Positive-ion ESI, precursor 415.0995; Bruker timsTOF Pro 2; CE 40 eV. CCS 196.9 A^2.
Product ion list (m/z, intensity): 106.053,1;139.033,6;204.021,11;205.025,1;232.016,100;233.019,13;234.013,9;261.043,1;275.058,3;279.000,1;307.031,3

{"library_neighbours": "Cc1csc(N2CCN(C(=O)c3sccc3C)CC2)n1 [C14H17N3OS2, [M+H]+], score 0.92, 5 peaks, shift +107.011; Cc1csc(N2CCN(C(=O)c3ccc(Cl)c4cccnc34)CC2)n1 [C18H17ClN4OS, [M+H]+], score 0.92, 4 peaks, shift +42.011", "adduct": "[M+H]+", "candidate_formulas": "C13H24ClF4N2O2PS (+0.4 ppm), C20H19ClN4O2S (+1.2 ppm), C19H19N4O3PS (+1.6 ppm), C25H15FO5 (+4.5 ppm), C26H16F2OS (+7.8 ppm); 253 CHNOPSFCl formulas within 10 ppm", "formula": "C20H19ClN4O2S", "groups": "amide, thioether, benzene ring, pyridine, pyrazole, aryl chloride", "smiles": "Cn1cc(C2CSCCN2C(=O)c2ccc(Oc3ccc(Cl)cn3)cc2)cn1"}
